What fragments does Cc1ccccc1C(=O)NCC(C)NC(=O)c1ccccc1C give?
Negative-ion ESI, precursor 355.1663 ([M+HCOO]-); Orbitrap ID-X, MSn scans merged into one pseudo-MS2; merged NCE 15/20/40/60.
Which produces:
<pre>
[41.998, 58] = CNO-
[44.998, 22]
[134.061, 56] = C8H8NO-
[174.092, 2] = C11H12NO-
[309.161, 100] = C19H21N2O2-
</pre>
